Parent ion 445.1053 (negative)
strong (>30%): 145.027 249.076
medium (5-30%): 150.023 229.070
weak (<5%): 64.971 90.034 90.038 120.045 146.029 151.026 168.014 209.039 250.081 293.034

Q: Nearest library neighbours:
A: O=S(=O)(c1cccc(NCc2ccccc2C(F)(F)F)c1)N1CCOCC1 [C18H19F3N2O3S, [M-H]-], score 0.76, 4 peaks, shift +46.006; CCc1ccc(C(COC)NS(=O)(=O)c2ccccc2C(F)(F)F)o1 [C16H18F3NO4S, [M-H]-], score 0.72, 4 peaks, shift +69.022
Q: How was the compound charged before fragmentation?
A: [M+HCOO]-
Q: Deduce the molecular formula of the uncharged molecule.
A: C18H19F3N2O3S
Q: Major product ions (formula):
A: 150.023 C4H8NO3S-, 145.027 C7H4F3-
Q: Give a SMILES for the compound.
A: O=S(=O)(c1cccc(NCc2ccc(C(F)(F)F)cc2)c1)N1CCOCC1
Q: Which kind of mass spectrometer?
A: Bruker timsTOF Pro 2
Q: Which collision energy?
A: 60 eV
Q: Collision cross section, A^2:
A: 196.2
